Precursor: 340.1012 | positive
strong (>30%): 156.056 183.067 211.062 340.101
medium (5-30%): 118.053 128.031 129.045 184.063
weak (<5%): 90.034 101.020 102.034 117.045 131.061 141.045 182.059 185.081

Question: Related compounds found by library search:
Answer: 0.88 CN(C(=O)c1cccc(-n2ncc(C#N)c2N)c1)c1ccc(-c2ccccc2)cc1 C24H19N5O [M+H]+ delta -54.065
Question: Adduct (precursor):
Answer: [M+H]+
Question: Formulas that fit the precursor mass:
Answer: C17H11F2N5O (+2.2 ppm), C7H17F4N7S2 (+4.8 ppm), C11H21N3O5S2 (+4.9 ppm), C18H20Cl2FN (-5.2 ppm); 72 CHNOPSFCl formulas within 10 ppm
Question: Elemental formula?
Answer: C17H11F2N5O
Question: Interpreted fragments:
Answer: 211.062 C11H7N4O+; 183.067 C10H7N4+; 156.056 C9H6N3+; 128.031 C6H4F2N+; 90.034 C6H4N+
Question: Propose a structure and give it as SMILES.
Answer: N#Cc1cnn(-c2cccc(C(=O)Nc3ccc(F)c(F)c3)c2)c1N
Question: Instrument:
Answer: Bruker timsTOF Pro 2
Question: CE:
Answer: stepped 20/40/60 eV
Question: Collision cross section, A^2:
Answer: 190.0
